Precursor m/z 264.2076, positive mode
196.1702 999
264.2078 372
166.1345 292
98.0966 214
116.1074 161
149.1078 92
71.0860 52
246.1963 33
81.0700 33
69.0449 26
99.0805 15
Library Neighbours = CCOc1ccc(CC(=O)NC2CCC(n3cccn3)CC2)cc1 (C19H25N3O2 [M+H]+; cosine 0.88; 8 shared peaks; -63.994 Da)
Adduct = [M+H]+
Formula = C15H25N3O
Fragments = 196.1702 C12H22NO+, 166.1345 C9H16N3+, 98.0966 C6H12N+
Rdbe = 5
Groups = amide; pyrazole
Smiles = CCC(CC)C(=O)NC1CCCCC1n1cccn1
Instrument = Bruker timsTOF Pro 2
Collision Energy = 20 eV
Ccs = 160.5
